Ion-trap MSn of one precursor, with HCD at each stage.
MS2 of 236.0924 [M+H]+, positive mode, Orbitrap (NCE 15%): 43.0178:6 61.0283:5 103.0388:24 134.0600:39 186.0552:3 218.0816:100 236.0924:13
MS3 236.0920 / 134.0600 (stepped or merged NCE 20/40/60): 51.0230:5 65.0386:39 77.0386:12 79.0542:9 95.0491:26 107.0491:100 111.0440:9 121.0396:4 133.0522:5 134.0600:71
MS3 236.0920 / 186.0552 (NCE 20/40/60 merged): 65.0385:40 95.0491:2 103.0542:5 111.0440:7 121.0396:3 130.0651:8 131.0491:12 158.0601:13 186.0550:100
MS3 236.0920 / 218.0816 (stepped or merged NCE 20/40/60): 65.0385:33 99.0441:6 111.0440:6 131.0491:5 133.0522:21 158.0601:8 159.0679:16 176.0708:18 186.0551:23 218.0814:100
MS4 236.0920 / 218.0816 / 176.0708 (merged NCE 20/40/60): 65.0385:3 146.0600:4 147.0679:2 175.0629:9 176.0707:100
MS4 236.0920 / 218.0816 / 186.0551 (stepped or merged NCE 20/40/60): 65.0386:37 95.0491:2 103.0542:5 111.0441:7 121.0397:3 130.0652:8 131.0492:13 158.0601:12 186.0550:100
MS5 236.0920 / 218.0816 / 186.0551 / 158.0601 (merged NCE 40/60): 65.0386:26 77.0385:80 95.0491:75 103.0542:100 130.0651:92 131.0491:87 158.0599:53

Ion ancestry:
C12H14NO4+, minus C4H6O3 gives C8H8NO+
C12H14NO4+, minus CH6O2 gives C11H8NO2+
C12H14NO4+, minus H2O gives C12H12NO3+, minus C2H2O gives C10H10NO2+
C12H14NO4+, minus H2O gives C12H12NO3+, minus CH4O gives C11H8NO2+, minus CO gives C10H8NO+
Q: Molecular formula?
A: C12H13NO4
Q: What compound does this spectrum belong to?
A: 3-(4-HYDROXYPHENYL)-4,5-DIHYDRO-5-ISOXAZOLE-ACETIC ACID METHYL ESTER
Q: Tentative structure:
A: COC(=O)CC1CC(c2ccc(O)cc2)=NO1
